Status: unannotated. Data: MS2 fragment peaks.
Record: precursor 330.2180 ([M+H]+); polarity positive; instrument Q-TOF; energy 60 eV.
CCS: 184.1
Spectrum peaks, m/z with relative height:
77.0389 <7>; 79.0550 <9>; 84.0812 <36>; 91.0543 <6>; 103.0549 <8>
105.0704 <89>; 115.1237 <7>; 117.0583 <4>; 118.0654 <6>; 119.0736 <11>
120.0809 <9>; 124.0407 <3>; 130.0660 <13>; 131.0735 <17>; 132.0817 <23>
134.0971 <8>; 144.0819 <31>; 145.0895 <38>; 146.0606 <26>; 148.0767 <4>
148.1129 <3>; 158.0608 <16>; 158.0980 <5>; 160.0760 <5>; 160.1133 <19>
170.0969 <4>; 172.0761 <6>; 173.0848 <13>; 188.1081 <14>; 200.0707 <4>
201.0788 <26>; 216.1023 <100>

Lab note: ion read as [M+H]+, so M = 330.2180 - 1.0073 = 329.2107 Da.
A 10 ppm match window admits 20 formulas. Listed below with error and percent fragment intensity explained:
C12H27N9S -0.9 ppm, 75%
C19H27N3O2 +1.2 ppm, 100%
C12H24FN9O +5.9 ppm, 75%
C17H26F3N3 +8.6 ppm, 75%
C15H23N9 +9.4 ppm, 92%
Flag: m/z 201.0788 has no C15H23N9-derived formula; C19H27N3O2 gives C12H11NO2+.
Preferred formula C19H27N3O2 -- +1.2 ppm, RDBE 8, strongest fragment support.
MS2 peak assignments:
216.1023 C13H14NO2+, loss of C6H14N2
145.0895 C10H11N+, loss of C9H17N2O2
144.0819 C10H10N+, loss of C9H18N2O2
105.0704 C8H9+, loss of C11H19N3O2
84.0812 C5H10N+, loss of C14H18N2O2
Interpreted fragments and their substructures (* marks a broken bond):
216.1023 *C(=O)C1CCN(c2cc(C)cc(C)c2)C1=O
145.0895 *CCN(*)c1cc(C)cc(C)c1
144.0819 *CCN(*)c1cc(C)cc(C)c1
105.0704 *c1cc(C)cc(C)c1
Identified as CNCC1CCN(C(=O)C2CCN(c3cc(C)cc(C)c3)C2=O)C1 (molecular formula C19H27N3O2).
